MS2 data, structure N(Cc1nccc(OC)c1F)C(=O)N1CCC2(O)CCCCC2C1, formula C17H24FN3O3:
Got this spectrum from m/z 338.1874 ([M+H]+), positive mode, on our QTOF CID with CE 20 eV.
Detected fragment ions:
[338.1883,35]  [183.0571,100]  [156.1388,50]  [140.0514,3]  [138.1286,18]
